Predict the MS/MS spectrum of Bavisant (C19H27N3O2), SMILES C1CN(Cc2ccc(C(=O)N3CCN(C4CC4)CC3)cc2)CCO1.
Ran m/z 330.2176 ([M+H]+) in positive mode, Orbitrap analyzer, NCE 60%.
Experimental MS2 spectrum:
105.033 100 C7H5O+
124.099 59 C7H12N2+
91.054 44 C7H7+
118.041 23 C8H6O+
131.086 22 C10H11+
68.049 20 C4H6N+
204.102 19 C12H14NO2+
97.076 19 C5H9N2+
105.070 17
119.049 16 C8H7O+
82.065 15 C5H8N+
125.107 14 C7H13N2+
96.081 14 C6H10N+
109.076 14 C6H9N2+
95.060 10 C5H7N2+
56.049 10 C3H6N+
70.065 9 C4H8N+
158.097 8 C11H12N+
117.070 8 C9H9+
131.049 8 C9H7O+
